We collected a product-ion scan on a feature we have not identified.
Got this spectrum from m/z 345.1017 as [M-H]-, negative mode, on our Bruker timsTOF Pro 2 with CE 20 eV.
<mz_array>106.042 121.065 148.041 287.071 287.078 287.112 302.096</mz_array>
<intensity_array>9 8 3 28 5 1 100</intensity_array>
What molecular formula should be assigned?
C18H19ClN2O3
Deduced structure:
COc1ccc(CC(=O)NC(C)(C(N)=O)c2cccc(Cl)c2)cc1
